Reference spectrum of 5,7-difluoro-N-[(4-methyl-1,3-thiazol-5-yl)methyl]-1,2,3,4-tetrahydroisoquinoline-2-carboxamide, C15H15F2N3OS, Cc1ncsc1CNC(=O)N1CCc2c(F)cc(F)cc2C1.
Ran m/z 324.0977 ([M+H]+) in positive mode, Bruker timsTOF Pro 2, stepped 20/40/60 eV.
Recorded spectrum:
86.0059|3 (C3H4NS+)
100.0216|3 (C4H6NS+)
112.0217|10 (C5H6NS+)
113.0296|27 (C5H7NS+)
127.0355|2 (C7H5F2+)
133.0450|3 (C9H6F+)
153.0510|5 (C9H7F2+)
155.0280|100 (C6H7N2OS+)
157.0245|5
170.0781|4 (C9H10F2N+)
178.0468|3 (C10H6F2N+)
196.0572|2 (C10H8F2NO+)
324.0985|50 (C15H16F2N3OS+)
